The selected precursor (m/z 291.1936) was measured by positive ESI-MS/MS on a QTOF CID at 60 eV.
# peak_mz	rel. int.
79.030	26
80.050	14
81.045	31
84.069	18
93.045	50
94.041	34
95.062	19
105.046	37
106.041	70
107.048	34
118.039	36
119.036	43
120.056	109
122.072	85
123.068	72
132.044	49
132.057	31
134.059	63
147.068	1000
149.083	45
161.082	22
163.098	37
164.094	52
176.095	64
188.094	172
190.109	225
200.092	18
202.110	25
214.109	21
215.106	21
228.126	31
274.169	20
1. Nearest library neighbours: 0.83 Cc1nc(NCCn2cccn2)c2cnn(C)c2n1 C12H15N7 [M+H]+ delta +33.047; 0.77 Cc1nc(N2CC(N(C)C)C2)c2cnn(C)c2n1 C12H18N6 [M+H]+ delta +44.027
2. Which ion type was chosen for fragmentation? [M+H]+
3. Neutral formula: C14H22N6O
4. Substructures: methoxy, secondary amine, piperazine, pyrazole, pyrimidine
5. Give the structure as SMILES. COCCC1CNCCN1c1nc(C)nc2c1cnn2C
